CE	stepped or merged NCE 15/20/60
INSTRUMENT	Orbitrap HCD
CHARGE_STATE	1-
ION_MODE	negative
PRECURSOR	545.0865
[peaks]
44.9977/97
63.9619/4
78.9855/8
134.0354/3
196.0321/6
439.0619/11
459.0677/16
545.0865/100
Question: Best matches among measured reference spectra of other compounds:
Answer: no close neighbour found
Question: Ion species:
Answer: [M+HCOO]-
Question: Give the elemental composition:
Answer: C21H20ClF3N4O3S
Question: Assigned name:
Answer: Rilematovir
Question: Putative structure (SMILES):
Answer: n1(CCCS(C)(=O)=O)c(Cn2c(=O)n(CC(F)(F)F)c3ccncc32)cc2cc(Cl)ccc21
